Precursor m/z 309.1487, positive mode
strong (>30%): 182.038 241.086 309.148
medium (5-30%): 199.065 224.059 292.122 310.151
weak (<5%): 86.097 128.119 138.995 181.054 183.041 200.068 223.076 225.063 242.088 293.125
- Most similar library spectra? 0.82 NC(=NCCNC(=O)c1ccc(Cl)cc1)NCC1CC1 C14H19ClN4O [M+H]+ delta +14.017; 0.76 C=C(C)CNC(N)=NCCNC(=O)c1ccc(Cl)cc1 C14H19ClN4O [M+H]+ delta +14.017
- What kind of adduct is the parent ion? [M+H]+
- Candidate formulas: C12H22ClFN4O2 (-0.4 ppm), C15H21ClN4O (+3.4 ppm), C12H25ClN4OS (-7.6 ppm), C13H25O6P (+8.3 ppm), C15H26F2S2 (-9.7 ppm); 37 CHNOPSFCl formulas within 10 ppm
- What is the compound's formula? C15H21ClN4O
- Which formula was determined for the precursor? C15H22ClN4O+
- Major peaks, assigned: 241.086 C10H14ClN4O+, 224.059 C10H11ClN3O+, 182.038 C9H9ClNO+
- In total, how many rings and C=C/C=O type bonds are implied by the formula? 7
- Groups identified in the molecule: amide; guanidine; benzene ring; aryl chloride
- Can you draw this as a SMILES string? CC(NC(N)=NCCNC(=O)c1ccc(Cl)cc1)C1CC1
- Instrument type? Bruker timsTOF Pro 2
- Which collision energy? 20 eV
- CCS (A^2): 179.6
